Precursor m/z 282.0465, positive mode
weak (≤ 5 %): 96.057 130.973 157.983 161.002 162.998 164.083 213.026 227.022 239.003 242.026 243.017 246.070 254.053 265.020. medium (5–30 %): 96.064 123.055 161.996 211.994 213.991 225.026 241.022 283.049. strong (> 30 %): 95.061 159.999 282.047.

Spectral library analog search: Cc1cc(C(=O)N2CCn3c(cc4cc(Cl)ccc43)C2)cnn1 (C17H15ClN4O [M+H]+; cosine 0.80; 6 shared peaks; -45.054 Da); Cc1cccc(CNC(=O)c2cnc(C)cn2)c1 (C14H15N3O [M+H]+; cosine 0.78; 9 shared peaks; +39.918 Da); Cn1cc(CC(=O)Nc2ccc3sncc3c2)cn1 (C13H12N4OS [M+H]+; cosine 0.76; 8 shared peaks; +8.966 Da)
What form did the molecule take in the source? [M+H]+
Identify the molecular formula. C12H12ClN3OS
Proposed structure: n1cc(C)ncc1C(=O)N(C)Cc1ccc(Cl)s1
MS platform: Bruker timsTOF Pro 2
Which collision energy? 20 eV
CCS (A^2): 164.0
